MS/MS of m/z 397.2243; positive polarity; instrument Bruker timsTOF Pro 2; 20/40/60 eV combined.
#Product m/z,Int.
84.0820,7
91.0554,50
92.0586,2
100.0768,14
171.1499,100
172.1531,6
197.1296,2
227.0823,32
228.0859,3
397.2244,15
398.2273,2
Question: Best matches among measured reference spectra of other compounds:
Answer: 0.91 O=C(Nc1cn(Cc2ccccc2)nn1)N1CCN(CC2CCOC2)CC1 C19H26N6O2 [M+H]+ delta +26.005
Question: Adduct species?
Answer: [M+H]+
Question: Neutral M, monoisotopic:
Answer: 396.2161
Question: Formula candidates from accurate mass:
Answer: C16H34Cl2N6O (-0.2 ppm), C22H28N4O3 (+2.2 ppm), C17H28F4N4O2 (+5.5 ppm), C19H38ClO4P (-6.6 ppm); 63 CHNOPSFCl formulas within 10 ppm
Question: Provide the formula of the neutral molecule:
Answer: C22H28N4O3
Question: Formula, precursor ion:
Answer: C22H29N4O3+
Question: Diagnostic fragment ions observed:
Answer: 100.0768 = methylene-morpholinium, 91.0554 = benzyl/tropylium
Question: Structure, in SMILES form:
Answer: C1CN(CC2CCN(C(=O)Nc3cccn(Cc4ccccc4)c3=O)C2)CCO1
